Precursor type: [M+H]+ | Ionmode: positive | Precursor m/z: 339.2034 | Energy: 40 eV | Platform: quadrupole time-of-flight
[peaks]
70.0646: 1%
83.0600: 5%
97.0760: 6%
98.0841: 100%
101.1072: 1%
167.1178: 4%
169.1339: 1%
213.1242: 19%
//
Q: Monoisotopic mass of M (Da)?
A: 338.1954
Q: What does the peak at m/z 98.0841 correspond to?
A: C5H10N2+
Q: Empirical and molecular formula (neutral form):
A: C16H26N4O4
Q: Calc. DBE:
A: 6
Q: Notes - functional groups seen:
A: carboxylic acid; tertiary amine; piperazine
Q: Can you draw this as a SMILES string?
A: CC(C)(C)c1nc(CN2CCN(C3(C(=O)O)CCOC3)CC2)no1
